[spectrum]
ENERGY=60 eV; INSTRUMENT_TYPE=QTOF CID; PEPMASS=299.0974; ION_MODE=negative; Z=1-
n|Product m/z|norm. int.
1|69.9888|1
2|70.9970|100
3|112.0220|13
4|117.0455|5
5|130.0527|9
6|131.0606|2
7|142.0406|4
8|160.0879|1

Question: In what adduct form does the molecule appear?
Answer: [M-H]-
Question: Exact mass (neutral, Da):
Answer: 300.1045
Question: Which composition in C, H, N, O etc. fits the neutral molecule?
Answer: C15H16N4OS
Question: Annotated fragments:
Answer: 142.0406 C8H4N3-, 130.0527 C8H6N2-, 117.0455 C7H5N2-, 112.0220 C5H6NS-
Question: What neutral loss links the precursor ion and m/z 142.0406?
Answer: C7H11NOS
Question: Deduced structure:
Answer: Cc1nc(C)c(C(=O)N(C)Cc2nc3ccccc3[nH]2)s1
